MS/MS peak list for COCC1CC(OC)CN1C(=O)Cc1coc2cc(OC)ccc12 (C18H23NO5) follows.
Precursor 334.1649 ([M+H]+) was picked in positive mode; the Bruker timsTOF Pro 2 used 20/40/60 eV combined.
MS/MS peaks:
(80.050, 42) (C5H6N+);(82.066, 133) (C5H8N+);(90.047, 31) (C7H6+);(103.055, 28) (C8H7+);(114.092, 263) (C6H12NO+);(118.042, 75) (C8H6O+);(133.066, 142) (C9H9O+);(144.103, 47) (C7H14NO2+)
(146.037, 53) (C9H6O2+);(146.119, 224) (C7H16NO2+);(161.061, 718) (C10H9O2+);(172.098, 49) (C8H14NO3+);(189.056, 104) (C11H9O3+);(242.119, 39) (C15H16NO2+);(270.113, 55) (C16H16NO3+);(302.139, 1000) (C17H20NO4+)
(334.166, 619) (C18H24NO5+)
CCS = 176.7
